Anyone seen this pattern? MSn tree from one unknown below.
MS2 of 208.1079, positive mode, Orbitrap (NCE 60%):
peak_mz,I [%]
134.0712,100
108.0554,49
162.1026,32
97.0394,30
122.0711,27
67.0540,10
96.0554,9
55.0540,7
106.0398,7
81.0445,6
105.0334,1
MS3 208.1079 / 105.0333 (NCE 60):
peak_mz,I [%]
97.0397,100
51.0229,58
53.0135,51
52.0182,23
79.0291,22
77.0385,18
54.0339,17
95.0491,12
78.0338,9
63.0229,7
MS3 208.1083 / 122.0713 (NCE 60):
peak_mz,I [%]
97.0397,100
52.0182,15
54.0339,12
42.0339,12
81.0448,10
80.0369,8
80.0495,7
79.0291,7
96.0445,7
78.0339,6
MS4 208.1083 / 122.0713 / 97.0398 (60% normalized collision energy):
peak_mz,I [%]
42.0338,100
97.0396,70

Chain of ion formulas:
C10H14N3O2+, minus C4H6O2 gives C6H8N3+
Which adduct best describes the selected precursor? [M+H]+. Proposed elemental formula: C10H13N3O2. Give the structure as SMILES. C(=O)(O)C1CCCN(c2ncccn2)C1.
